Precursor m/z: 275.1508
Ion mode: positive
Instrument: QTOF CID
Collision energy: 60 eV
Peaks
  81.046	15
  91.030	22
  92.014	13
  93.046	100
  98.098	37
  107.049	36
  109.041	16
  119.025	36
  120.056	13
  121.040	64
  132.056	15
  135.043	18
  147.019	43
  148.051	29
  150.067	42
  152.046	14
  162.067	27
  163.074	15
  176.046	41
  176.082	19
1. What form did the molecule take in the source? [M+H]+
2. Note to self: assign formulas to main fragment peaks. 176.046 C8H6N3O2+, 150.067 C7H8N3O+, 147.019 C7H3N2O2+, 119.025 C6H3N2O+, 98.098 C6H12N+
3. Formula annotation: C14H18N4O2
4. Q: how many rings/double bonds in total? 8
5. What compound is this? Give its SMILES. COc1ccc2ncc(C(=O)N3CCCCCC3)n2n1
6. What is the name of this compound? 1-{6-methoxyimidazo[1,2-b]pyridazine-3-carbonyl}azepane
